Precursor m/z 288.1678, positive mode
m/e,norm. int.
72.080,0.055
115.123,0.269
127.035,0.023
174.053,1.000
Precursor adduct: [M+H]+. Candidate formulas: C12H17N9 (-0.6 ppm), C14H20F3N3 (-1.4 ppm), C11H21N5O4 (+4.1 ppm); 6 CHNOPSFCl formulas within 5 ppm. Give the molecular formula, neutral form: C14H20F3N3. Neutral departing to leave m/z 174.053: C6H14N2. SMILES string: CCN1CCN(Cc2ccc(N)cc2C(F)(F)F)CC1. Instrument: Orbitrap ID-X. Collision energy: 60% (normalized).
